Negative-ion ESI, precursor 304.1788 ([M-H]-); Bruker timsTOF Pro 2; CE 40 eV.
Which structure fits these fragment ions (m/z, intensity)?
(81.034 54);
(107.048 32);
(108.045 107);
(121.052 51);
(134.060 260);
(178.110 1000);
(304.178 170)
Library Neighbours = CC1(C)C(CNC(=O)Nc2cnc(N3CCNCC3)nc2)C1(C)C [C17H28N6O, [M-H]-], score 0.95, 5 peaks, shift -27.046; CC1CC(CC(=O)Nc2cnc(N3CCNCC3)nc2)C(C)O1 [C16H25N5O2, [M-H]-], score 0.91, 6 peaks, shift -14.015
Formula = C15H23N5O2
Fragments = 178.110 C8H12N5-, 108.045 C6H6NO-, 81.034 C5H5O-
Groups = amide, secondary amine, piperazine, pyrimidine
Smiles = CC1CC(C(=O)Nc2cnc(N3CCNCC3)nc2)C(C)O1
